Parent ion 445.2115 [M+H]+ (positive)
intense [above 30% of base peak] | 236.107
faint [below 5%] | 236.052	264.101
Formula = C27H28N2O4
Fragments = 236.107 C16H14NO+
Class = Organic acids and derivatives > Carboxylic acids and derivatives
Groups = amide; lactam; methoxy; benzene ring
Smiles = COc1ccc(CCNC(=O)C(Cc2ccccc2)N2Cc3ccccc3C2=O)cc1OC
Instrument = Orbitrap ID-X
Collision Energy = NCE 30%
